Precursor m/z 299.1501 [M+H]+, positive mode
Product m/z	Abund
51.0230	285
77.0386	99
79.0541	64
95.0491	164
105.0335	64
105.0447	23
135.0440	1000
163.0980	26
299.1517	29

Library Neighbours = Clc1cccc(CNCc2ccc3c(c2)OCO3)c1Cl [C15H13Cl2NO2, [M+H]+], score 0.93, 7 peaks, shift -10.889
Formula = C16H18N4O2
Precursor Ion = C16H19N4O2+
Class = Diazinanes / Piperazines
Groups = tertiary amine; benzene ring; piperazine; pyrimidine
Smiles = c1cnc(N2CCN(Cc3ccc4c(c3)OCO4)CC2)nc1
Name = piribedil
Instrument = Orbitrap ID-X, MSn scans merged into one pseudo-MS2
Collision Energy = merged NCE 15/20/30/40/60
